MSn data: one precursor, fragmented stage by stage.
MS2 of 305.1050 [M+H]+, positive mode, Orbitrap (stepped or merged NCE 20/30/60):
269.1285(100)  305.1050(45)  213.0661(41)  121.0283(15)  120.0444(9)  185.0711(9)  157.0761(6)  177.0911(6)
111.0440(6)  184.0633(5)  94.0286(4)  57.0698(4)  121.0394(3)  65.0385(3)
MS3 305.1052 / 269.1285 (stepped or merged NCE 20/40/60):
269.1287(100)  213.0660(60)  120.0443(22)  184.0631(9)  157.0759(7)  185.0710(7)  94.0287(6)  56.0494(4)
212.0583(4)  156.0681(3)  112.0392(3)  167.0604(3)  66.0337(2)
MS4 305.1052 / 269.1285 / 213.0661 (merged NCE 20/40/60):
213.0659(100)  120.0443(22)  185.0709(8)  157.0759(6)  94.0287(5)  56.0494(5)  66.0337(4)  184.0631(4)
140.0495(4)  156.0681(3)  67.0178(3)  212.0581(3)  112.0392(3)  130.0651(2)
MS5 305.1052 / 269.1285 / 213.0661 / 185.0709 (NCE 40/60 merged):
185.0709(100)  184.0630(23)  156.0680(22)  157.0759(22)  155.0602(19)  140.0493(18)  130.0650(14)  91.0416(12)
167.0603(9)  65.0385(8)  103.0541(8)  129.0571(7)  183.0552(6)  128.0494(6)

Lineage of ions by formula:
C16H18ClN2O2+, minus ClH gives C16H17N2O2+, minus C4H8 gives C12H9N2O2+, minus CO gives C11H9N2O+
Q: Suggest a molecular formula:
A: C16H17ClN2O2
Q: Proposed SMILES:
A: c1ccc(OCCCC)cc1C(=O)Nc1cccnc1Cl
